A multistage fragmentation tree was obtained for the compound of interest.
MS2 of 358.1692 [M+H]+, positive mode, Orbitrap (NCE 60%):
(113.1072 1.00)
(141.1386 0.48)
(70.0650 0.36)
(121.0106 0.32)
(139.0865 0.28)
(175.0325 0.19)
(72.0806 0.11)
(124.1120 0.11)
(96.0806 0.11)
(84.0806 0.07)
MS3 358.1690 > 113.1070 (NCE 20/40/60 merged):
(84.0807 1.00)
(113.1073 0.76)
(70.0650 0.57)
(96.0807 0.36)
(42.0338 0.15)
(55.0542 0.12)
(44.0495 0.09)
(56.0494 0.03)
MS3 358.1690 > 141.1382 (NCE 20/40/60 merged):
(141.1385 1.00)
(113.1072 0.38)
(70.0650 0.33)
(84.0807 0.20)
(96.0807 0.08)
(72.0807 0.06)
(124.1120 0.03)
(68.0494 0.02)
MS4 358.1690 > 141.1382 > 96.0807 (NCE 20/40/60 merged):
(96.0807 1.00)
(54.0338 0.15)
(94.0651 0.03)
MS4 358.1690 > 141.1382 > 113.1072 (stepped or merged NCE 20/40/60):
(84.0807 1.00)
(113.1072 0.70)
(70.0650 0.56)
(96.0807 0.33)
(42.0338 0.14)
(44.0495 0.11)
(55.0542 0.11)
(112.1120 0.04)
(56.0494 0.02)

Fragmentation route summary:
C18H24N5OS+ -(C12H11N3OS)-> C6H13N2+
C18H24N5OS+ -(C10H7N3OS)-> C8H17N2+ -(C2H7N)-> C6H10N+
C18H24N5OS+ -(C10H7N3OS)-> C8H17N2+ -(C2H4)-> C6H13N2+
1. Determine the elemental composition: C18H23N5OS
2. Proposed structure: O=C(NCc1nnc(-c2ccccc2)s1)N1CCC(N2CCCC2)C1
